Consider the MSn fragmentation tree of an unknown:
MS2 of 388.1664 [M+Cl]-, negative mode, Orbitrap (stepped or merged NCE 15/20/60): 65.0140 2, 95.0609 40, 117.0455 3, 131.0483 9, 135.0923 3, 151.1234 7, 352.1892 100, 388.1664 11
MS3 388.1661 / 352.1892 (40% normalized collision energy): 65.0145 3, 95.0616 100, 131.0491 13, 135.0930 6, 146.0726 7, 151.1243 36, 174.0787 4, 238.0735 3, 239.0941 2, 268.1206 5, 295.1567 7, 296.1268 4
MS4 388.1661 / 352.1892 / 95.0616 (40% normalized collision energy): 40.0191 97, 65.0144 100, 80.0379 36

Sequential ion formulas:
C18H23ClN7O-, minus ClH gives C18H22N7O-, minus C13H15N5O gives C5H7N2-
1. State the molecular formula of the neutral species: C18H23N7O
2. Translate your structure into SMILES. CCc1c(C(=O)Nc2cccc(-c3nnnn3C)c2)cnn1C(C)(C)C
